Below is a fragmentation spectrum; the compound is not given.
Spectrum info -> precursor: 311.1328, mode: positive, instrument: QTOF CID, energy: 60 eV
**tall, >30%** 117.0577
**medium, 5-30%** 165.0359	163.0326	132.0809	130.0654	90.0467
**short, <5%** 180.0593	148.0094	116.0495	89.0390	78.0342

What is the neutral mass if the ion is [M+H]+? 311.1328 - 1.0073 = 310.1255 Da.
Taking C17H18N4S from the 38 candidates at 10 ppm (+1.0 ppm error, RDBE 11).
Observed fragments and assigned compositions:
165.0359 C7H7N3S+, loss of C10H12N
132.0809 C9H10N+, loss of C8H9N3S
130.0654 C9H8N+, loss of C8H11N3S
117.0577 C8H7N+, loss of C9H12N3S
90.0467 C7H6+, loss of C10H13N4S
Substructure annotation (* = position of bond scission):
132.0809 *CC1(c2ccccn2)CC1
130.0654 *CC1(c2ccccn2)CC1
117.0577 *C1(c2ccccn2)CC1
Annotated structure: 6-ethyl-N-{[1-(pyridin-2-yl)cyclopropyl]methyl}thieno[2,3-d]pyrimidin-4-amine (C17H18N4S), CCc1cc2c(NCC3(c4ccccn4)CC3)ncnc2s1
